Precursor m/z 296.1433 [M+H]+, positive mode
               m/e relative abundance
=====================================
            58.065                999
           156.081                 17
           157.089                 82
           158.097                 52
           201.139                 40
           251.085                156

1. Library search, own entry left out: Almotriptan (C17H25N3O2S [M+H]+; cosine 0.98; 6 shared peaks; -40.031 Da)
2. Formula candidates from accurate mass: C11H22FN3O3S (-1.9 ppm), C14H21N3O2S (+2.0 ppm), C9H16F3N7O (-2.8 ppm), C12H26NO3PS (-3.7 ppm); 13 CHNOPSFCl formulas within 5 ppm
3. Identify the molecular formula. C14H21N3O2S
4. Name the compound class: Organoheterocyclic compounds > Indoles and derivatives > Tryptamines and derivatives
5. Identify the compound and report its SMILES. C(CN(C)C)c1c[nH]c2ccc(CS(=O)(=O)NC)cc12
6. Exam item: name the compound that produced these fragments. sumatriptan
7. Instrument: Orbitrap ID-X
8. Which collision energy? NCE 30
